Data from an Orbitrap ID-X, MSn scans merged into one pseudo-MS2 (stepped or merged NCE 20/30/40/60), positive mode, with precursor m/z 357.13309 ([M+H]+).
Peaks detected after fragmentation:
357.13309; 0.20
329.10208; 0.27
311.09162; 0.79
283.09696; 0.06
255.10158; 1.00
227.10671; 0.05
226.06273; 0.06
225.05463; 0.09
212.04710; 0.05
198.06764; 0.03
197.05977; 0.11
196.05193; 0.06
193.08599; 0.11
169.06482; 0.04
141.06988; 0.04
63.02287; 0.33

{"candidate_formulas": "C20H20O6 (-0.5 ppm), C18H20ClF3N2 (-2.5 ppm), C21H24OS2 (-2.9 ppm); 43 CHNOPSFCl formulas within 5 ppm", "formula": "C20H20O6", "fragments": "329.10208 C18H17O6+; 311.09162 C18H15O5+; 255.10158 C16H15O3+; 225.05463 C14H9O3+; 197.05977 C13H9O2+", "class": "1-benzopyrans", "groups": "ester; methoxy; benzene ring; furan", "smiles": "CCCc1cc2c(=O)c(-c3ccc(C(=O)OCC)o3)coc2cc1OC"}
